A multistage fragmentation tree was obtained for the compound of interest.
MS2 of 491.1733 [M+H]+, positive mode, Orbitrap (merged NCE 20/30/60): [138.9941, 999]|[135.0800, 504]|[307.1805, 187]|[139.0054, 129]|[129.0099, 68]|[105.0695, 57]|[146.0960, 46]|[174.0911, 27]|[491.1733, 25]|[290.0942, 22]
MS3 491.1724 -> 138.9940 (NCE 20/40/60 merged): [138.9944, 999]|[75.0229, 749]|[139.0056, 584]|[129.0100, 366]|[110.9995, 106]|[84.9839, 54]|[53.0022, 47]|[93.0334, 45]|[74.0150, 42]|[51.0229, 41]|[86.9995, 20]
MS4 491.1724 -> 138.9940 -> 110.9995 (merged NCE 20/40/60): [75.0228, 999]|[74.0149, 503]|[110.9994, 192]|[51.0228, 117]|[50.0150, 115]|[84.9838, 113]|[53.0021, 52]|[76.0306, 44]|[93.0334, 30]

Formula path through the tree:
C28H28ClN2O4+ -(C21H24N2O3)-> C7H4ClO+ -(CO)-> C6H4Cl+
Write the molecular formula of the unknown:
C28H27ClN2O4
Can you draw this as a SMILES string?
CCc1ccc(N2C(=O)CC(N(CCc3ccc(OC)cc3)C(=O)c3ccc(Cl)cc3)C2=O)cc1
